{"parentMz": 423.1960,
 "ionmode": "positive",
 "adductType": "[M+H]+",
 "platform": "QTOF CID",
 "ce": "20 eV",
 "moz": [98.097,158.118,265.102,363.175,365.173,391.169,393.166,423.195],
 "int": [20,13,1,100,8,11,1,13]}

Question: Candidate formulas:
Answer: C21H30N2O5S (+2.8 ppm), C13H25F2N10O2P (+4.6 ppm), C21H27FN2O6 (+8.1 ppm), C11H23F5N10O2 (-9.1 ppm); 149 CHNOPSFCl formulas within 10 ppm
Question: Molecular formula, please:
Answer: C21H30N2O5S
Question: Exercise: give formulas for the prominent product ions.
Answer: 391.169 C20H27N2O4S+, 363.175 C19H27N2O3S+, 158.118 C8H16NO2+, 98.097 C6H12N+
Question: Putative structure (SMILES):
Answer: COC(=O)C1(NC(=O)CCc2ccc(S(=O)(=O)N3CCCC3)cc2)CCCCC1
